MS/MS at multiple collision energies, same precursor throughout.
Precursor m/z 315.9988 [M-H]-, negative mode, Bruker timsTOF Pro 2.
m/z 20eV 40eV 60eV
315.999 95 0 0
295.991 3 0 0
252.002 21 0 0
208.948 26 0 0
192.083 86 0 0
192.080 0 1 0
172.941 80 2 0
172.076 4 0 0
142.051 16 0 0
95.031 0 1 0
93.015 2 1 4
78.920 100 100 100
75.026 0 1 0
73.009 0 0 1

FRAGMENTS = 252.002 C11H11BrNO-; 208.948 C8H4BrNO-; 192.083 C11H11FNO-; 172.941 C6H3BrF-; 142.051 C6H8NO3-; 78.920 Br-
FORMULA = C12H13BrFNO3
SMILES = CC(C)C(NC(=O)c1cc(Br)ccc1F)C(=O)O
